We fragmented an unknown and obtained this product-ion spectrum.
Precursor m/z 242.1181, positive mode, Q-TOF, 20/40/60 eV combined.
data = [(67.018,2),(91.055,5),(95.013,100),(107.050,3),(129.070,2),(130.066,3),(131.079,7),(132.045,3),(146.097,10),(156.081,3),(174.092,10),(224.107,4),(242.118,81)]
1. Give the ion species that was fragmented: [M+H]+
2. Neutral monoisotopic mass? 241.1103
3. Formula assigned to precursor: C15H16NO2+
4. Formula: C15H15NO2
5. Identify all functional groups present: amide, benzene ring, furan
6. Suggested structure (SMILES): O=C(Nc1cccc2c1CCCC2)c1ccoc1
7. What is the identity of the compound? N-(5,6,7,8-tetrahydronaphthalen-1-yl)furan-3-carboxamide
